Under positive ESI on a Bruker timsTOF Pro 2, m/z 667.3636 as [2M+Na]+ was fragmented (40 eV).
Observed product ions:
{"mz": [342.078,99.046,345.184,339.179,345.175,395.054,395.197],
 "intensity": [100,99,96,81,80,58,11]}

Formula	C15H25F3N2O2
Smiles	N1(C(=O)NCC2(C(F)(F)F)CC2)CCC(C(C)(C)C)C(O)C1
